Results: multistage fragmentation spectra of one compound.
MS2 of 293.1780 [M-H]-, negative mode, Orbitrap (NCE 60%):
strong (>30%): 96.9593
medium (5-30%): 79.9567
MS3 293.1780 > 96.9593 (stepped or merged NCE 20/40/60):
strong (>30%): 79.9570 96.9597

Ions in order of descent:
C14H29O4S- -(C14H28)-> HO4S-
formula: C14H30O4S
name: myristyl sulfate
smiles: CCCCCCCCCCCCCCOS(=O)(=O)O
